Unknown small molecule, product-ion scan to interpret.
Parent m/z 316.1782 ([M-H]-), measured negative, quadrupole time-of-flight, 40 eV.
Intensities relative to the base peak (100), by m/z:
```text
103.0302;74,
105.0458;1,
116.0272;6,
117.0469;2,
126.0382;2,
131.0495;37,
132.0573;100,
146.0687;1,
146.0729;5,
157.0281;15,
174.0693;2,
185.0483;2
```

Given [M-H]-, one obtains M = 316.1782 + 1.0073 = 317.1855 Da.
Tolerance 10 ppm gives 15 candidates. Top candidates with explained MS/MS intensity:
C16H23N5O2 +1.0 ppm, 99%
C11H23F4N5O +5.1 ppm, 22%
C14H22F3N5 +8.7 ppm, 95%
C16H28FNO2S +9.5 ppm, 43%
Under C16H23N5O2, m/z 174.0693 reads as C9H8N3O-; under C14H22F3N5 it has no valid formula.
The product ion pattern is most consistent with C16H23N5O2 (mass error +1.0 ppm, RDBE 8).
Given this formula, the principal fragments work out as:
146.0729 C8H8N3-, loss of C8H14N2O2
132.0573 C7H6N3-, loss of C9H16N2O2
116.0272 C6H2N3-, loss of C10H20N2O2
103.0302 C6H3N2-, loss of C10H19N3O2
Fragment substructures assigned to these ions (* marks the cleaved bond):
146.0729 *CN(C)c1ccc(C#N)cn1
132.0573 *N(C)c1ccc(C#N)cn1
116.0272 *N(*)c1ccc(C#N)cn1
103.0302 *c1ccc(C#N)cn1
Compound: 2-{2-[(5-cyanopyridin-2-yl)(methyl)amino]acetamido}-N,N,3-trimethylbutanamide. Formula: C16H23N5O2. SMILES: CC(C)C(NC(=O)CN(C)c1ccc(C#N)cn1)C(=O)N(C)C.
